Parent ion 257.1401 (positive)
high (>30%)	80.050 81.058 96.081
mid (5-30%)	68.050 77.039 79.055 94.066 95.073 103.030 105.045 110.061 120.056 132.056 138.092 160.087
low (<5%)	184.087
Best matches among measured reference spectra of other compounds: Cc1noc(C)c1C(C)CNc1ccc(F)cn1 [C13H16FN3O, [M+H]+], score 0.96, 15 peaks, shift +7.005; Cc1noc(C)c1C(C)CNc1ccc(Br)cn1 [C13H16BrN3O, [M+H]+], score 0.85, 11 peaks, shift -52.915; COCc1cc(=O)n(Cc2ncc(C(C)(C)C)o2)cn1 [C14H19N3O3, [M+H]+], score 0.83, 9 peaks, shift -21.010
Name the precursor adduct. [M+H]+
Which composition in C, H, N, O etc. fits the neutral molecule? C14H16N4O
Give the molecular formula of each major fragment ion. 96.081 C6H10N+, 81.058 C5H7N+, 80.050 C5H6N+
Number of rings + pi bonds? 9
What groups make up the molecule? nitrile; pyridine
Give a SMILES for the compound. Cc1noc(C)c1C(C)CNc1cc(C#N)ccn1
Instrument: Bruker timsTOF Pro 2
CE: 40 eV
Collision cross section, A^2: 159.9
